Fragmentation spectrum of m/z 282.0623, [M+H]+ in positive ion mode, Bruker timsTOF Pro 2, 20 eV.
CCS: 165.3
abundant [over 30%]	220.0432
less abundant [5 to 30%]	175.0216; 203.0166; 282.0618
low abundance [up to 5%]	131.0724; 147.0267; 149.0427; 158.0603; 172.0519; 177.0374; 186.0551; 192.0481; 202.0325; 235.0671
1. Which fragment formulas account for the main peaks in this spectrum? 220.0432 C11H10NO2S+; 203.0166 C11H7O2S+; 175.0216 C10H7OS+
2. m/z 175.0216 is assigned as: C10H7OS+
3. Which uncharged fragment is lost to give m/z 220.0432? C2H6S
4. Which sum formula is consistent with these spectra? C13H15NO2S2
5. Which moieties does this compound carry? alcohol; methoxy; thioether; benzene ring
6. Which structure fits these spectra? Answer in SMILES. COc1nsc(CO)c1-c1cccc(CSC)c1
